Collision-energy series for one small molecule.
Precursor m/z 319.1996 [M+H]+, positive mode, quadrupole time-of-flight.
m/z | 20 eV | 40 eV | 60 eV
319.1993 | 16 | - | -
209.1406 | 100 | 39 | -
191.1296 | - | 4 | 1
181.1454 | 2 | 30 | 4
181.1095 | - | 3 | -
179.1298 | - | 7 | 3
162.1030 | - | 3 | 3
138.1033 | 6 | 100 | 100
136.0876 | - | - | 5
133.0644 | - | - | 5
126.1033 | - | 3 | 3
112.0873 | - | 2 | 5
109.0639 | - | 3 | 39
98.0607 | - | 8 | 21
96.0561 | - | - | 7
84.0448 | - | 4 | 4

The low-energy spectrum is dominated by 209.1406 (C10H17N4O+), the high-energy spectrum by 138.1033 (C7H12N3+).
What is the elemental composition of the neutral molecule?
C14H22N8O
Structure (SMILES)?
CCCc1n[nH]c(C2CN(Cc3nnnn3C3CC3)CCO2)n1
